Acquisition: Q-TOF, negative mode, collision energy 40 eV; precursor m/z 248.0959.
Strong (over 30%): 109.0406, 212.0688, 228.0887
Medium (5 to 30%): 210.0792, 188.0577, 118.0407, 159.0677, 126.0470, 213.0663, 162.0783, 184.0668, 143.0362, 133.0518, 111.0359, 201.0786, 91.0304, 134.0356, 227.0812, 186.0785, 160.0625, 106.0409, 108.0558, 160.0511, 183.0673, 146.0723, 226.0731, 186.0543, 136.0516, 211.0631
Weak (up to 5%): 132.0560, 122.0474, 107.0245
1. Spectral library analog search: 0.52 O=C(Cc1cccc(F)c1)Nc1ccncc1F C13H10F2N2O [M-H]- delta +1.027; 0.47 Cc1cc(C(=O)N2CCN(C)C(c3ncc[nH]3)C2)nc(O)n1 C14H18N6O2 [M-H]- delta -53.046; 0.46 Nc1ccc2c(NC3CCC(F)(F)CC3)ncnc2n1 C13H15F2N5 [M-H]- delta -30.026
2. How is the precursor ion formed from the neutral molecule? [M-H]-
3. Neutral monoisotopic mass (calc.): 249.1026
4. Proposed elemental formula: C11H12FN5O
5. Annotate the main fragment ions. 228.0887 C11H10N5O-, 213.0663 C10H7N5O-, 212.0688 C11H8N4O-, 201.0786 C10H9N4O-, 126.0470 C5H5FN3-, 118.0407 C6H4N3-, 111.0359 C5H4FN2-, 109.0406 C5H5N2O-
6. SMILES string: c1nc(C)c(F)c(NCc2nc(C)cc(=O)[nH]2)n1
